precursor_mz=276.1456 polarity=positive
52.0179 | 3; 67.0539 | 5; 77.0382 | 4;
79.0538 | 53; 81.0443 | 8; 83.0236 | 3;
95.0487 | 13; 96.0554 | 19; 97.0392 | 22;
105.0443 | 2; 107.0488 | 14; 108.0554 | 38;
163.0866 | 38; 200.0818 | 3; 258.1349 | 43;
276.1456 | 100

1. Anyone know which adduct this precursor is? [M+H]+
2. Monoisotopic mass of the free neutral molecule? 275.1382
3. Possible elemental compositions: C13H17N5O2 (+0.4 ppm), C8H20F3N5S (-3.0 ppm), C8H18ClN9 (+3.5 ppm); 6 CHNOPSFCl formulas within 5 ppm
4. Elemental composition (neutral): C13H17N5O2
5. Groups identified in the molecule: alcohol
6. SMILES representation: C1(CNc2cnccn2)CC(c2nc(C)no2)CC1O
7. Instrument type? Orbitrap ID-X
8. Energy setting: NCE 15/20/60 merged
